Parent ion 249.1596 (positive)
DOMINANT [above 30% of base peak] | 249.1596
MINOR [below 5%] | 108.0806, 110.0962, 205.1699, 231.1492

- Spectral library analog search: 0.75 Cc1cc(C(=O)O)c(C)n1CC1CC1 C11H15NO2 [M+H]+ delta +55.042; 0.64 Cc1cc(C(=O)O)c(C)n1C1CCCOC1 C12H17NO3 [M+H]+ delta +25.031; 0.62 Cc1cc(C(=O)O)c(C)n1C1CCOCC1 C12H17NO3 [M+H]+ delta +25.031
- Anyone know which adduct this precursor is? [M+H]+
- Anyone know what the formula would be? C14H20N2O2
- Proposed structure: Cc1cc(C(=O)O)c(C)n1C1CN2CCC1CC2
- Instrument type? Orbitrap ID-X
- Energy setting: NCE 20
